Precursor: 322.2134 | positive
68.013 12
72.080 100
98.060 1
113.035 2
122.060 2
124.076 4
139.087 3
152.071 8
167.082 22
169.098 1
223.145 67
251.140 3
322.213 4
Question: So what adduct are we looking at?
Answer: [M+H]+
Question: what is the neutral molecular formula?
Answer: C17H27N3O3
Question: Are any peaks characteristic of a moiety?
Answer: 72.080 = valine immonium
Question: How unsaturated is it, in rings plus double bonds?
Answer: 6
Question: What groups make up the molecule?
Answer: amide; pyrrolidine
Question: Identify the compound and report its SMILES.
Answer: CCC(C)c1cc(C(=O)NC(C(=O)N2CCCC2)C(C)C)on1
Question: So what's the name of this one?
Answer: 3-(butan-2-yl)-N-[(2S)-3-methyl-1-oxo-1-(pyrrolidin-1-yl)butan-2-yl]-1,2-oxazole-5-carboxamide
Question: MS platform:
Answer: Bruker timsTOF Pro 2
Question: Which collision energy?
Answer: 20/40/60 eV combined
Question: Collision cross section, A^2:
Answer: 184.5
